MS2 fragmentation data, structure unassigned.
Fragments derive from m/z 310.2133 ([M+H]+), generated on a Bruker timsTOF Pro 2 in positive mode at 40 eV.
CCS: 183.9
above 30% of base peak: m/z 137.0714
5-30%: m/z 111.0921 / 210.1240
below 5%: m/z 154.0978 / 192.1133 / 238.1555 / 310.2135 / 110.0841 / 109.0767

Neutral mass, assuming [M+H]+: 310.2133 - 1.0073 = 309.2060 Da.
Candidates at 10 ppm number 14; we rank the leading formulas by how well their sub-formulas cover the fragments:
C16H27N3O3 +2.5 ppm, 100%
C14H24FN7 -5.5 ppm, 93%
C14H32NO4P -2.8 ppm, 80%
C15H32ClNO3 -3.4 ppm, 77%
C9H24FN9O2 +7.5 ppm, 29%
In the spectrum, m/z 210.1240 is attributed to C10H16N3O2+ from C16H27N3O3, which C14H24FN7 cannot reproduce.
Formula C16H27N3O3 matches the most product ion signal (+2.5 ppm, 5 rings plus double bonds).
Top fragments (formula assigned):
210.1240 C10H16N3O2+, loss of C6H12O
154.0978 C7H12N3O+, loss of C9H16O2
137.0714 C7H9N2O+, loss of C9H19NO2
111.0921 C6H11N2+, loss of C10H17NO3
Substructures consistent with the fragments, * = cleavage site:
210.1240 *CC(*)(O)CNC(=O)c1c(C)nn(C)c1C
154.0978 *NC(=O)c1c(C)nn(C)c1C
137.0714 *C(=O)c1c(C)nn(C)c1C
111.0921 *c1c(C)nn(C)c1C
Here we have N-[(3-ethoxy-1-hydroxy-2,2-dimethylcyclobutyl)methyl]-1,3,5-trimethyl-1H-pyrazole-4-carboxamide, C16H27N3O3, whose SMILES is CCOC1CC(O)(CNC(=O)c2c(C)nn(C)c2C)C1(C)C.
